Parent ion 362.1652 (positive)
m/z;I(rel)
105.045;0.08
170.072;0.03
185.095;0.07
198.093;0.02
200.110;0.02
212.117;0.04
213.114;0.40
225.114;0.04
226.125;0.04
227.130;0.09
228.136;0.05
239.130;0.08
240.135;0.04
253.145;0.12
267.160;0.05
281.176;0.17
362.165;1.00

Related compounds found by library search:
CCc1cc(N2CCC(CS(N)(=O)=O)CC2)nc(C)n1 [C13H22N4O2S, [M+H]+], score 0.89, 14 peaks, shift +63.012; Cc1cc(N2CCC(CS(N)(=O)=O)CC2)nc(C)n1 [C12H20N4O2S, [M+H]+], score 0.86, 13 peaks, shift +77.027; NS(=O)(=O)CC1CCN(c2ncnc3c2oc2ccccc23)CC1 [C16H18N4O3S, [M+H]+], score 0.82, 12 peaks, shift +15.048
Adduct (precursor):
[M+H]+
Possible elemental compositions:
C17H23N5O2S (+1.9 ppm), C12H23F4N5OS (+5.5 ppm), C20H25FNO2P (-7.7 ppm), C17H20FN5O3 (+8.0 ppm); 67 CHNOPSFCl formulas within 10 ppm
Suggest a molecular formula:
C17H23N5O2S
What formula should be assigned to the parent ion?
C17H24N5O2S+
Assigned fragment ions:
281.176 C17H21N4+, 253.145 C15H17N4+, 213.114 C12H13N4+
Report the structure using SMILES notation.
CCc1cc(N2CCC(CS(N)(=O)=O)CC2)nc(-c2ccncc2)n1
Identified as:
{1-[6-ethyl-2-(pyridin-4-yl)pyrimidin-4-yl]piperidin-4-yl}methanesulfonamide
Which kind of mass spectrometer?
Bruker timsTOF Pro 2
Energy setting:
stepped 20/40/60 eV
Collision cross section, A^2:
198.2
